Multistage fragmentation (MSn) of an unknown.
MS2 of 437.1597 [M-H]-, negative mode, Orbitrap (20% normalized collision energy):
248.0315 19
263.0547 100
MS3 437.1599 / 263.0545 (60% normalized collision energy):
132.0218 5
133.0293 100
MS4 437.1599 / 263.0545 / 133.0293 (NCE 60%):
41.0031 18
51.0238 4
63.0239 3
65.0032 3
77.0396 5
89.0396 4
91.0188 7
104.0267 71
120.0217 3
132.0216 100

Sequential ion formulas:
C25H25O7-, minus C12H14O gives C13H11O6-, minus C5H6O4 gives C8H5O2-
formula: C25H26O7
class: Fatty Acyls / Fatty acid esters
smiles: COC(=O)C1(Cc2ccc(O)c(CC=C(C)C)c2)OC(=O)C(OC)=C1c1ccc(O)cc1
name: 2-O-methylbutyrolactone I
